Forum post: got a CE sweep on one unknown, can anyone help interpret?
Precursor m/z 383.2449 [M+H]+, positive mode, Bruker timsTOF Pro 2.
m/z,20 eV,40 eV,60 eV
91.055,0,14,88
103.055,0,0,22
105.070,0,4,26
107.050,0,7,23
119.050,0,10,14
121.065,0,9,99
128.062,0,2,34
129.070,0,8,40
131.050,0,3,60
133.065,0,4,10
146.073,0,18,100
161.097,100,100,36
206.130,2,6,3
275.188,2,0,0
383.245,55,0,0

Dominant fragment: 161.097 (C11H13O+) at low energy, 146.073 (C8H8N3+) at high energy.
Fragment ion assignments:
161.097 C11H13O+, 146.073 C8H8N3+, 131.050 C9H7O+, 129.070 C10H9+, 128.062 C10H8+, 121.065 C8H9O+, 119.050 C8H7O+, 107.050 C7H7O+
Predicted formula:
C22H30N4O2
Deduced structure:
COc1ccc(C(NC(=O)N2CCc3c(nc(C(C)C)n3C)C2)C2CC2)cc1
